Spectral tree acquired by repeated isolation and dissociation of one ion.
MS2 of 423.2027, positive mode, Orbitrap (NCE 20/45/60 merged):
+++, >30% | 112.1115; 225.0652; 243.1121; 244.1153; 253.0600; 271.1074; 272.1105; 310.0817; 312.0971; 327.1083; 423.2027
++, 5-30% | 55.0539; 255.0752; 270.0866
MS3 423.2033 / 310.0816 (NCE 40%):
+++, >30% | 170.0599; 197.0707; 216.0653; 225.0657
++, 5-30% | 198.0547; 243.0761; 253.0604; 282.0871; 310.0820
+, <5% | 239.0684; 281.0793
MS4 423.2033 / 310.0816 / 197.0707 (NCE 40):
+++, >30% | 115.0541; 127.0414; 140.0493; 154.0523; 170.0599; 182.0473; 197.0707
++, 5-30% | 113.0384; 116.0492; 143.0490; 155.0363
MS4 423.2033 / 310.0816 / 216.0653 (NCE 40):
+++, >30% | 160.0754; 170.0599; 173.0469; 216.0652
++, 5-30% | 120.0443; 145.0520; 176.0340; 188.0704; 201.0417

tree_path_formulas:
C23H27N4O4+, minus C7H15N gives C16H12N3O4+
Question: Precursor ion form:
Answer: [M+H]+
Question: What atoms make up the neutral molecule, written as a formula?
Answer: C23H26N4O4
Question: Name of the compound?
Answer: N-CYCLOHEPTYL-1-(4-METHOXYPHENYL)-3-METHYL-2,4-DIOXO-1H,2H,3H,4H-PYRIDO[2,3-D]PYRIMIDINE-6-CARBOXAMIDE
Question: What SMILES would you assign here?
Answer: c1cc(-n2c(=O)n(C)c(=O)c3cc(C(=O)NC4CCCCCC4)cnc32)ccc1OC
